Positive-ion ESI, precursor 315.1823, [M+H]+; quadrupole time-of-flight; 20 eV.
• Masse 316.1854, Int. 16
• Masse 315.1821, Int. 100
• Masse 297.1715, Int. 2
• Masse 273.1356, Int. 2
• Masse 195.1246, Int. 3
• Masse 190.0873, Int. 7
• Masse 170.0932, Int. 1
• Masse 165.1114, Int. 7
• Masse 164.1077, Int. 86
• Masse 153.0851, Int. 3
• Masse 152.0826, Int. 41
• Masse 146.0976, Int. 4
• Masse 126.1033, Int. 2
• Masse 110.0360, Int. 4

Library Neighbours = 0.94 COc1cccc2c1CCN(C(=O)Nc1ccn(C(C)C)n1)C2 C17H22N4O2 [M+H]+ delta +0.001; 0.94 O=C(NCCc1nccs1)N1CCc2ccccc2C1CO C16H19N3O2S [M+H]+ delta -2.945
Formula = C17H22N4O2
Smiles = CC(C)n1ccc(NC(=O)N2CCOC(c3ccccc3)C2)n1
